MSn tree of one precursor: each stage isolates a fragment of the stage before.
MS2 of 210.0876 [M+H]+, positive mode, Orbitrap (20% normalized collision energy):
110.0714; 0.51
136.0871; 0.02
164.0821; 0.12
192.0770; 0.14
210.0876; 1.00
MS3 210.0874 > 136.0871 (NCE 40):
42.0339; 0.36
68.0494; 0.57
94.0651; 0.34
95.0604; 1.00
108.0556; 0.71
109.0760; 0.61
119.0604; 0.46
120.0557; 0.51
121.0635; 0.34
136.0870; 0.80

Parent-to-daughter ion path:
C9H12N3O3+ -(C2H2O3)-> C7H10N3+
Q: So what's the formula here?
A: C9H11N3O3
Q: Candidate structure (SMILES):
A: Cn1ccc(N2CC(C(=O)O)CC2=O)n1
